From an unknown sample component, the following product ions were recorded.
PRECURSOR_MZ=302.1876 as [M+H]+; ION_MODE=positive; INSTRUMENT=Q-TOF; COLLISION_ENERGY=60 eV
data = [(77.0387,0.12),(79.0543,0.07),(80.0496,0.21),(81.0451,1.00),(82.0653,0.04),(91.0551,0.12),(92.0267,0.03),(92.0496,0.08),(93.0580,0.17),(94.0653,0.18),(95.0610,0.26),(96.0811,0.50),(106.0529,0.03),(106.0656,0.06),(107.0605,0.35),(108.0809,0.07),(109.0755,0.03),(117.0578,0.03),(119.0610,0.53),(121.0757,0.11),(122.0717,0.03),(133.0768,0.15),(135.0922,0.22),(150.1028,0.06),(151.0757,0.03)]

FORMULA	C17H23N3O2
SMILES	COc1cccc(OCCN2CCCC(c3ccn[nH]3)C2)c1
